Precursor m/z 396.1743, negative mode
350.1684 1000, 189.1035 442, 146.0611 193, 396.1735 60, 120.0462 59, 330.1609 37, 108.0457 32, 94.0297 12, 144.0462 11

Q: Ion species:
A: [M+HCOO]-
Q: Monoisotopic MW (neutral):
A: 351.1758
Q: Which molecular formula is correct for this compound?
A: C18H23F2N3O2
Q: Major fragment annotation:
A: 350.1684 C18H22F2N3O2-; 330.1609 C18H21FN3O2-; 189.1035 C11H13N2O-; 146.0611 C9H8NO-; 108.0457 C6H6NO-
Q: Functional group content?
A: urea, pyridine, piperidine
Q: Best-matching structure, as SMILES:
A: O=C(NC1CCC(F)(F)CC1)N1CC2CC(C1)c1cccc(=O)n1C2
Q: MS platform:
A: Bruker timsTOF Pro 2
Q: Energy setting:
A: stepped 20/40/60 eV
Q: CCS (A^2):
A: 187.0
